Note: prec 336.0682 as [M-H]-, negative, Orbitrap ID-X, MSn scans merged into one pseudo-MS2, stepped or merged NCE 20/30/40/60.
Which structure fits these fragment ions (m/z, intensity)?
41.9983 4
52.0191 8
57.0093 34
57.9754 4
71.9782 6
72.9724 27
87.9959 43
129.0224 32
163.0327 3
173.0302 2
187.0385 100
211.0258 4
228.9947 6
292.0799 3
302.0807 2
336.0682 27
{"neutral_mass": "337.0764", "formula": "C14H16ClN5OS", "precursor_ion": "C14H15ClN5OS-", "fragments": "187.0385 C6H8ClN4O-, 129.0224 C5H6ClN2-, 57.0093 CHN2O-", "groups": "amide; benzene ring; pyrazole; aryl chloride", "smiles": "c1(Cl)c(C)nn(C)c1C(=O)NNC(=S)NCc1ccccc1"}
